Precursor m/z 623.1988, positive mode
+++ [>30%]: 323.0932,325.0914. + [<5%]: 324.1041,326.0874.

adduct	[2M+Na]+
formula	C14H18ClFN2O2
instrument	Bruker timsTOF Pro 2
collision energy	20 eV
ccs	235.4
